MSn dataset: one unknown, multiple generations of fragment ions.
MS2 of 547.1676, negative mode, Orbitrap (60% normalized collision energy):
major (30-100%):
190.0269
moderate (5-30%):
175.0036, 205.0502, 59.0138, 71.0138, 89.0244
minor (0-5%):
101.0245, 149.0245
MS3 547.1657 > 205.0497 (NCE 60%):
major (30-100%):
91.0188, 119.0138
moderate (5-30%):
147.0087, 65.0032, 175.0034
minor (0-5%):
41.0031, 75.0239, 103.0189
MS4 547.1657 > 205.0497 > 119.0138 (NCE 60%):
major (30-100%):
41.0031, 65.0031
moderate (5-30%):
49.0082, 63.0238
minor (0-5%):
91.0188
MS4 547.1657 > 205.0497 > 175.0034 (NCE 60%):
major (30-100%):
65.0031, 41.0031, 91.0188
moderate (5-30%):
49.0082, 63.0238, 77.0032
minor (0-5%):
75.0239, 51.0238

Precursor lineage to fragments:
C23H31O15- -(C12H22O11)-> C11H9O4- -(C4H6O2)-> C7H3O2-
C23H31O15- -(C12H22O11)-> C11H9O4- -(C2H6)-> C9H3O4-
1. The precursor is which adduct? [M-H]-
2. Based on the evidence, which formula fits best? C23H32O15
3. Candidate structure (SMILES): COc1cc(C=CC(=O)OC2C(O)C(CO)OC2(CO)OC2OC(CO)C(O)C(O)C2O)cc(OC)c1O
4. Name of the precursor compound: Sibiricose A6
